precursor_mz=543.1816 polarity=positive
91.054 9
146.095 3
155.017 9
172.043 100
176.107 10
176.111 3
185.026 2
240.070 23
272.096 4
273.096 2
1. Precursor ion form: [2M+H]+
2. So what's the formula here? C12H17NO4S
3. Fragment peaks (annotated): 272.096 C12H18NO4S+; 172.043 C7H10NO2S+; 155.017 C7H7O2S+; 91.054 C7H7+
4. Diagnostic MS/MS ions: 91.054 = benzyl/tropylium
5. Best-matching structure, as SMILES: COCc1cccc(S(=O)(=O)NC2CCOC2)c1
6. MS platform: Bruker timsTOF Pro 2
7. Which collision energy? 40 eV
8. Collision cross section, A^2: 212.5
